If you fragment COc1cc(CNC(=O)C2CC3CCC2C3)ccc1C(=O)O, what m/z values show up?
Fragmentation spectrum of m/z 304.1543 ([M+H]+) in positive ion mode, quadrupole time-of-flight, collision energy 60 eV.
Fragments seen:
m/z 77.0393=16 [C6H5+] 91.0549=15 [C7H7+] 94.0419=51 [C6H6O+] 95.0862=19 [C7H11+] 107.0497=8 [C7H7O+] 122.0369=61 [C7H6O2+] 137.0603=100 [C8H9O2+] 165.0557=8 [C9H9O3+]
